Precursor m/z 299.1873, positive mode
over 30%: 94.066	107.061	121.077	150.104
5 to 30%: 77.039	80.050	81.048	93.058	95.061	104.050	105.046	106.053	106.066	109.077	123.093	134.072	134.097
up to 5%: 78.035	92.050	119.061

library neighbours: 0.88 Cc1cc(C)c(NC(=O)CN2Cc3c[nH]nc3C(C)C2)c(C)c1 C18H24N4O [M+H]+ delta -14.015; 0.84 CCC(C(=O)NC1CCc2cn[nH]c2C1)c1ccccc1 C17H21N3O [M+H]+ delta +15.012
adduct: [M+H]+
formula: C17H22N4O
smiles: CCN(C(=O)CN1Cc2c[nH]nc2C(C)C1)c1ccccc1
name: N-ethyl-2-{7-methyl-2H,4H,5H,6H,7H-pyrazolo[4,3-c]pyridin-5-yl}-N-phenylacetamide
instrument: Bruker timsTOF Pro 2
collision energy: 60 eV
ccs: 175.1
